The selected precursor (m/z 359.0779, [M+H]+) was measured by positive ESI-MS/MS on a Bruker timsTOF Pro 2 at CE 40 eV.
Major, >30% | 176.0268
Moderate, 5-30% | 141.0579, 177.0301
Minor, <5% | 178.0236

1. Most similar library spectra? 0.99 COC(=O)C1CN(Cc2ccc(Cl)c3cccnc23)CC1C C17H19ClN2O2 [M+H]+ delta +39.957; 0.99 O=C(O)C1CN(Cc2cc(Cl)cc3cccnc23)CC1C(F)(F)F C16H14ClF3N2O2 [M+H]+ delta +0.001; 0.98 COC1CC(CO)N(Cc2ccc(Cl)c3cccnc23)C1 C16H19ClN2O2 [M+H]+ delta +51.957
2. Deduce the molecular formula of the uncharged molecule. C16H14ClF3N2O2
3. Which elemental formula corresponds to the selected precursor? C16H15ClF3N2O2+
4. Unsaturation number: 9
5. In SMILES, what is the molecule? c1cnc2c(CN3CC(C(=O)O)C(C(F)(F)F)C3)ccc(Cl)c2c1
